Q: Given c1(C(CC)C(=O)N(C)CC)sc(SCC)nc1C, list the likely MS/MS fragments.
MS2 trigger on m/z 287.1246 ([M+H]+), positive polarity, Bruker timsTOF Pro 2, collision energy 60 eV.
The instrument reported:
strong (>30%): 158.010 172.026
medium (5-30%): 77.040 79.055 80.051 81.058 85.011 96.081 97.011 98.019 113.043 138.038 139.046 143.995 157.002 186.042
CCS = 168.0
